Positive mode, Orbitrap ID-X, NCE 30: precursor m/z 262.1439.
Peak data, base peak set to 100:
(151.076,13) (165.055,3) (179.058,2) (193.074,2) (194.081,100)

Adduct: [M+H]+
Formula: C15H19NO3
Smiles: COc1c(C)c(OCC=C(C)C)cc2c1CNC2=O
Name: Zinnimidine
